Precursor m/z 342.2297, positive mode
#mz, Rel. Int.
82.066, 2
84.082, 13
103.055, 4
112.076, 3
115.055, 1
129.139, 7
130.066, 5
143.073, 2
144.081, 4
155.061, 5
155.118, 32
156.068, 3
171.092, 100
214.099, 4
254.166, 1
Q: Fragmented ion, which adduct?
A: [M+H]+
Q: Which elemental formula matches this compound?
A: C19H27N5O
Q: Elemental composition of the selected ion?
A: C19H28N5O+
Q: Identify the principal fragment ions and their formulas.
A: 214.099 C12H12N3O+; 171.092 C11H11N2+; 156.068 C10H8N2+; 155.118 C8H15N2O+; 155.061 C10H7N2+; 129.139 C7H17N2+; 84.082 C5H10N+
Q: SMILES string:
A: CN(C)CC1CCN(C(=O)NCc2cccc(-c3cnn(C)c3)c2)C1
Q: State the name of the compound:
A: 3-[(dimethylamino)methyl]-N-{[3-(1-methyl-1H-pyrazol-4-yl)phenyl]methyl}pyrrolidine-1-carboxamide
Q: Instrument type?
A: Bruker timsTOF Pro 2
Q: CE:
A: 40 eV
Q: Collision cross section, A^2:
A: 181.3
